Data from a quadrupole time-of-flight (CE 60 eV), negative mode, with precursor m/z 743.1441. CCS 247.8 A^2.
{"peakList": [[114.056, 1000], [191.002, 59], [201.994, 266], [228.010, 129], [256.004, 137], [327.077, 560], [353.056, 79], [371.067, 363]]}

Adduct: [2M-H]-
Formula: C16H15F3N2O3S
Fragments: 228.010 C10H5F3NS-, 114.056 C5H8NO2-
Rdbe: 9
Smiles: O=C(O)C1CCCN1C(=O)CCc1nc2cc(C(F)(F)F)ccc2s1
